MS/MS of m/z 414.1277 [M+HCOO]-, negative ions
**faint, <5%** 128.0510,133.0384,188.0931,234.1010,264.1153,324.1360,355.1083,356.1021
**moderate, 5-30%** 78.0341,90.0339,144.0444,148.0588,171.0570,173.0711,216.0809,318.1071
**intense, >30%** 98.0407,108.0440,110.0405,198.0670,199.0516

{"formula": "C17H18F3N3O3", "smiles": "O=C(NCc1coc(-c2ccccc2)n1)N1CC(CO)C(C(F)(F)F)C1", "instrument": "Bruker timsTOF Pro 2", "collision_energy": "40 eV", "ccs": "196.0"}
